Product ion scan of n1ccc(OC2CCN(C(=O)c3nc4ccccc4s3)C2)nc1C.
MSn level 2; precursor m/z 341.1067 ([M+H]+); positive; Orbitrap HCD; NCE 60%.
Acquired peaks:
+ (<5%): [96.0440 [C5H6NO+]	124.0212	136.0213 [C7H6NS+]]
++ (5-30%): [70.0284 [C3H4NO+]	134.0056 [C7H4NS+]	152.0162]
+++ (>30%): [111.0549 [C5H7N2O+]	180.0112]
